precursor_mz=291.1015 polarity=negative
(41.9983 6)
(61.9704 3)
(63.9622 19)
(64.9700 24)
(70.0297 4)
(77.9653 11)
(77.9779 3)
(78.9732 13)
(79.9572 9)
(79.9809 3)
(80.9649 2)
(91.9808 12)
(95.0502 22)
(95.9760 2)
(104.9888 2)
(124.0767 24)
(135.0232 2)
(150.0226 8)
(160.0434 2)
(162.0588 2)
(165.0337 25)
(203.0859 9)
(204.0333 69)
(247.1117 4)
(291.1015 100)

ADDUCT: [M-H]-
NEUTRAL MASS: 292.1093
CANDIDATE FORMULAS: C11H20N2O5S (-1.8 ppm), C9H14F2N6O3 (-2.6 ppm), C13H21ClO5 (+3.5 ppm), C19H16O3 (-4.0 ppm), C11H18ClFN4O2 (-5.0 ppm); 21 CHNOPSFCl formulas within 5 ppm
FORMULA: C11H20N2O5S
NEUTRAL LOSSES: C4H9NO (morpholine) to 204.0333
RDBE: 3
SMILES: O=C(O)CCC1CCN(S(=O)(=O)N2CCOCC2)C1
INSTRUMENT: Orbitrap ID-X, MSn scans merged into one pseudo-MS2
COLLISION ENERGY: NCE 20/30/40/60 merged
